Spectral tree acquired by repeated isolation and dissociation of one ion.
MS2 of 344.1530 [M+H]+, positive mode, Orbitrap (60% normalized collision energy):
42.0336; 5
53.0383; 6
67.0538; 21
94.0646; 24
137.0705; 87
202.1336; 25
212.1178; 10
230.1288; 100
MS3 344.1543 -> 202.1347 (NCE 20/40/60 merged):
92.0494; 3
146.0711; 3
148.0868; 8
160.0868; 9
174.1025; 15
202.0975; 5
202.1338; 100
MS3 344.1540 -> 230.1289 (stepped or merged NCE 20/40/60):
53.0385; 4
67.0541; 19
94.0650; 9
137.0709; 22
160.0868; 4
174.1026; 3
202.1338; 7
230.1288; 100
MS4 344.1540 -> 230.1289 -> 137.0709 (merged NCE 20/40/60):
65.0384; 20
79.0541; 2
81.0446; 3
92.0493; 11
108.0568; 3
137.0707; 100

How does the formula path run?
C17H22N5OS+ -(C5H6N2OS)-> C12H16N3+
C17H22N5OS+ -(C4H6N2S)-> C13H16N3O+
1. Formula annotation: C17H21N5OS
2. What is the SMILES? Cc1csc(NC(=O)C2CCCN(c3cc4c(nn3)CCC4)C2)n1
